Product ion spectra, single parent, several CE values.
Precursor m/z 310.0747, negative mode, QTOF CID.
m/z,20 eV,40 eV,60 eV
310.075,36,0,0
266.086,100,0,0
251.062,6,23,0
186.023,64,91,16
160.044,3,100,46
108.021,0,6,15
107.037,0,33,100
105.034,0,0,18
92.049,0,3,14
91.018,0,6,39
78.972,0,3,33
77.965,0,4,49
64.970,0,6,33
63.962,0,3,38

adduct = [M-H]-
fragments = 266.086 C13H16NO3S-; 251.062 C12H13NO3S-; 186.023 C7H8NO3S-; 160.044 C6H10NO2S-; 108.021 C6H4O2-; 105.034 C7H5O-; 91.018 C6H3O-; 78.972 HNO2S-
formula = C14H17NO5S
smiles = COc1cc(C(=O)O)ccc1S(=O)(=O)NCC=CC1CC1
name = 4-[(3-cyclopropylprop-2-en-1-yl)sulfamoyl]-3-methoxybenzoic acid
